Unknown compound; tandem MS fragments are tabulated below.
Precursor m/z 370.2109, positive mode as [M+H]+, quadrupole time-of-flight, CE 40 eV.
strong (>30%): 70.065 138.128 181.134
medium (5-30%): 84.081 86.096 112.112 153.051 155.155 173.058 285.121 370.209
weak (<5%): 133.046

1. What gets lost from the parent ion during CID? C5H11N (piperidine) to 285.121
2. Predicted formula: C19H26F3N3O
3. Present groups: tertiary amine, urea, benzene ring, piperidine, trifluoromethyl
4. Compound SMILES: O=C(NCc1ccccc1CC(F)(F)F)NC1CC(N2CCCCC2)C1
